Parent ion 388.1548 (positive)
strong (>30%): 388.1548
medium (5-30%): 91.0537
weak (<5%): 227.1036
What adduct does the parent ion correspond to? [M+H]+. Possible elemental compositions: C17H21N7O2S (-0.6 ppm), C16H31ClFNO2S2 (+1.7 ppm), C11H27Cl2N9S (-3.1 ppm), C16H25F4NO3S (-4.1 ppm); 50 CHNOPSFCl formulas within 5 ppm. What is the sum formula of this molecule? C17H21N7O2S. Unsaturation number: 11. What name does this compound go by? 1-{3-BENZYL-3H-[1,2,3]TRIAZOLO[4,5-D]PYRIMIDIN-7-YL}-4-(ETHANESULFONYL)PIPERAZINE. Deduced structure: CCS(=O)(=O)N1CCN(c2ncnc3c2nnn3Cc2ccccc2)CC1. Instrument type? Orbitrap ID-X. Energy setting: 20% (normalized).
